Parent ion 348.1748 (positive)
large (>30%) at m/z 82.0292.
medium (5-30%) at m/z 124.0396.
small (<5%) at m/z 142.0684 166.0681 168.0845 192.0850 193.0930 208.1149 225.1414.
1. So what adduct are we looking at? [M+H]+
2. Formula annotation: C18H25N3O2S
3. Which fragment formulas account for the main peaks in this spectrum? 208.1149 C12H18NS+, 142.0684 C7H12NS+, 124.0396 C6H6NO2+, 82.0292 C4H4NO+
4. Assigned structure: Cc1noc(C)c1C(=O)N1CCC(c2nc(C(C)(C)C)cs2)CC1
5. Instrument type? Bruker timsTOF Pro 2
6. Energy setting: 60 eV
7. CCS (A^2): 180.1
